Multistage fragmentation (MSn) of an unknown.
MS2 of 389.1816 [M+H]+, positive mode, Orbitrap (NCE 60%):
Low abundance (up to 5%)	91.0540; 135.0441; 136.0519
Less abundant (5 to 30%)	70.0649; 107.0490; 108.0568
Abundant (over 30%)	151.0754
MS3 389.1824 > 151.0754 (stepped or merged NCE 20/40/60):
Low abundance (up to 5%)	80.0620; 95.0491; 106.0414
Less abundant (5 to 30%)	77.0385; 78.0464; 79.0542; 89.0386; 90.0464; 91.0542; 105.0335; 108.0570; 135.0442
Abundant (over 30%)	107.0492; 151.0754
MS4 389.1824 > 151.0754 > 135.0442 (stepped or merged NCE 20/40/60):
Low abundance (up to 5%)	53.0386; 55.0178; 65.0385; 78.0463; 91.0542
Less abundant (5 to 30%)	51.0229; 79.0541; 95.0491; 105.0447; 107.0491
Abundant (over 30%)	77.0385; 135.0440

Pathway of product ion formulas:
C19H25N4O5+ -(C10H14N4O3)-> C9H11O2+ -(CH4)-> C8H7O2+
1. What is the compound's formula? C19H24N4O5
2. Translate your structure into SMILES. COc1ccc(CNC(=O)N2CCC(Oc3nccnc3OC)C2)cc1OC
